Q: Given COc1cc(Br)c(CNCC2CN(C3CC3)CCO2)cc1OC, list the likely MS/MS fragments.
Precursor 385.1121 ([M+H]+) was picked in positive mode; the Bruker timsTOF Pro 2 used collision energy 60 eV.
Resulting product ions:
          m/z    norm. int.    annotation
     107.0496           100        C7H7O+
     228.9869            81    C9H10BrO2+
     184.9604            74      C7H6BrO+
     135.0444            29       C8H7O2+
      77.0389            25         C6H5+
     212.9551            25     C8H6BrO2+
